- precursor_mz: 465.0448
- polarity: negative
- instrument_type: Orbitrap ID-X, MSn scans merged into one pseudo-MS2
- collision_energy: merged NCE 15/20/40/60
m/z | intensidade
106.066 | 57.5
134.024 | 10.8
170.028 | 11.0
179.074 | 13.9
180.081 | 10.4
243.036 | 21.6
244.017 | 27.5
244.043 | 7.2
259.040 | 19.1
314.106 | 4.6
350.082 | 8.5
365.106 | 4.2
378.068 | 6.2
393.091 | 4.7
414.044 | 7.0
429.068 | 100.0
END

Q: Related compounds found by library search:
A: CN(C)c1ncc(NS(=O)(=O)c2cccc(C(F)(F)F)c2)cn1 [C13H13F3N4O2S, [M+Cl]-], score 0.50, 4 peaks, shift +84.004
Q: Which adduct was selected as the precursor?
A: [M+Cl]-
Q: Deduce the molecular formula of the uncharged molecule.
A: C21H19ClN2O4S
Q: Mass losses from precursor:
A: ClH (hydrogen chloride) to 429.068
Q: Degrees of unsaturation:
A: 13
Q: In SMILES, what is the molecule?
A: COc1ccc(NC(=O)c2ccc(Cl)c(S(=O)(=O)Nc3cccc(C)c3)c2)cc1
